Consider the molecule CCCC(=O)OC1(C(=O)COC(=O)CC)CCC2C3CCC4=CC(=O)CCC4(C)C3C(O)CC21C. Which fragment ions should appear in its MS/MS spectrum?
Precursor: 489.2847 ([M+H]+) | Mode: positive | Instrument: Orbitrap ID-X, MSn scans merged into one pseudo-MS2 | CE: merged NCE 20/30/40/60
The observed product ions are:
- strong: 57.0334 [C3H5O+], 115.0542 [C9H7+], 121.0647 [C8H9O+], 309.1855 [C21H25O2+], 345.2064 [C21H29O4+]
- medium: 128.0620 [C10H8+], 291.1752, 327.1966 [C21H27O3+]
